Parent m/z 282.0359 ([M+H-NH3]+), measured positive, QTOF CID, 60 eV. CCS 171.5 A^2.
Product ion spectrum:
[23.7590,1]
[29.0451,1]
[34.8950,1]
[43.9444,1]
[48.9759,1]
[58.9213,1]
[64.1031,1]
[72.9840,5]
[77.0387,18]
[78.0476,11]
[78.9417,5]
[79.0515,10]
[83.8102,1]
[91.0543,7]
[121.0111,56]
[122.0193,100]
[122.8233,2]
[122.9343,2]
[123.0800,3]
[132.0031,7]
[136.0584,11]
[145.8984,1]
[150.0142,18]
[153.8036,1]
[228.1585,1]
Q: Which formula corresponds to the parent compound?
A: C13H15ClN2O2S
Q: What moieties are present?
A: amide, pyrrolidine, thiophene, aryl chloride
Q: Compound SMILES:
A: NC(=O)C1CCCN1C(=O)C1CC1c1ccc(Cl)s1
